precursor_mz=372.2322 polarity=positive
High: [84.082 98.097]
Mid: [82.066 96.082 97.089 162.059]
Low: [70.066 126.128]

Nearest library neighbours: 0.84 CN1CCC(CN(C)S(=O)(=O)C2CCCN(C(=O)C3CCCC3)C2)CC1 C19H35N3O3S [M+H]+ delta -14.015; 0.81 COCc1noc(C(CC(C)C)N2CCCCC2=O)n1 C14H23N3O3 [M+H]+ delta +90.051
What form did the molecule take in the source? [M+H]+
Possible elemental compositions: C18H33N3O3S (+1.8 ppm), C15H31F2N3O5 (+4.7 ppm), C16H30FN7S (-4.9 ppm); 38 CHNOPSFCl formulas within 10 ppm
Empirical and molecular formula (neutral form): C18H33N3O3S
Anything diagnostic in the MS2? 84.082 = tetrahydropyridinium (piperidine type), 70.066 = pyrrolinium (proline/pyrrolidine immonium)
Substructures: amide; tertiary amine; sulfonamide; piperidine; pyrrolidine
Proposed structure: CC1CCCC(C)N1C(=O)CN1CCC(S(=O)(=O)N2CCCC2)CC1
Instrument: Bruker timsTOF Pro 2
Which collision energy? 60 eV
CCS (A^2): 196.1
